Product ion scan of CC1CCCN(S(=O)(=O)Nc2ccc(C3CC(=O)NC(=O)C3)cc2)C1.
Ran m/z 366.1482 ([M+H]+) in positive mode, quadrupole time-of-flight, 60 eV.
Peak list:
tall: [146.061 [C9H8NO+], 133.068, 132.081 [C9H10N+], 130.066 [C9H8N+], 117.058 [C8H7N+], 115.054 [C9H7+], 107.061, 105.070 [C8H9+], 103.055 [C8H7+], 98.097 [C6H12N+]]
medium: [161.071 [C9H9N2O+], 84.081 [C5H10N+]]
CCS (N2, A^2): 181.3
